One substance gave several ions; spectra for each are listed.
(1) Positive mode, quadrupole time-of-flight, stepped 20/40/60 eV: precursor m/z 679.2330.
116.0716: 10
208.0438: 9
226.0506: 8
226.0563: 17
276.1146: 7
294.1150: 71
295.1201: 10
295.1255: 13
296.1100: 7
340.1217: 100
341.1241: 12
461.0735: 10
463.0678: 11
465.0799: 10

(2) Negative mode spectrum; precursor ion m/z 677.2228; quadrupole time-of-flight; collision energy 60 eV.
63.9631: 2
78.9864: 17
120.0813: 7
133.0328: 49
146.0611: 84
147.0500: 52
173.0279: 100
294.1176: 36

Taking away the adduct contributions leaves 339.1129 from 679.2330 as [2M+H]+, 339.1150 from 677.2228 as [2M-H]-.
{"formula": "C16H21NO5S", "fragments": "from the [2M+H]+ precursor, 340.1217 C16H22NO5S+; 294.1150 C15H20NO3S+; 208.0438 C10H10NO2S+", "smiles": "CC(C(=O)O)c1cccc(NC(=O)CS(=O)(=O)C2CCCC2)c1"}
